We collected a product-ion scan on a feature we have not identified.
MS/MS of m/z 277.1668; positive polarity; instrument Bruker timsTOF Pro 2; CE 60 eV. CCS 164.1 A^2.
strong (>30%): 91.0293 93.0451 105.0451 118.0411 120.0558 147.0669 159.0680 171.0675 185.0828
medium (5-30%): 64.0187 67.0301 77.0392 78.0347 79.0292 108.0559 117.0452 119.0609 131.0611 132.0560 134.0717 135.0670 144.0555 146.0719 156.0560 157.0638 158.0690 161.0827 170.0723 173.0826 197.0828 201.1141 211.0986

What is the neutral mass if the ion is [M+H]+? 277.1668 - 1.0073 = 276.1595 Da.
10 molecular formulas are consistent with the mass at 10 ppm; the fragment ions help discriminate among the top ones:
C11H21FN4O3 -0.9 ppm, 22%
C12H25N2O3P -2.7 ppm, 24%
C14H20N4O2 +3.3 ppm, 84%
C9H20F4N4O +8.0 ppm, 12%
C9H18F2N8 -9.9 ppm, 24%
best_formula=C14H20N4O2 ppm_error=+3.3 rdbe=7
Breaking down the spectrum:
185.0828 C10H9N4+, loss of C4H12O2
147.0669 C7H7N4+, loss of C7H14O2
118.0411 C6H4N3+, loss of C8H17NO2
105.0451 C6H5N2+, loss of C8H16N2O2
91.0293 C5H3N2+, loss of C9H18N2O2
Assign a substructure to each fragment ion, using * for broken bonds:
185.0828 *N(CC(*)(C)C)c1nc(C)cc(C#N)n1
118.0411 *c1nc(C)cc(C#N)n1
91.0293 *c1cc(C)nc(*)n1
Conclusion: 2-[6-(methoxymethyl)-2,2-dimethylmorpholin-4-yl]-6-methylpyrimidine-4-carbonitrile, C14H20N4O2, c1(C#N)cc(C)nc(N2CC(COC)OC(C)(C)C2)n1.
